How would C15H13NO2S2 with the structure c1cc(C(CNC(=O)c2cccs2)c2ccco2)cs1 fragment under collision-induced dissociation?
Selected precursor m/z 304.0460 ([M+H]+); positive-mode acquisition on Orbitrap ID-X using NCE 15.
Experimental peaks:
177.037 100 C10H9OS+
128.016 29 C5H6NOS+
110.990 9 C5H3OS+
109.010 5 C6H5S+
236.020 3 C11H10NOS2+
140.016 2 C6H6NOS+
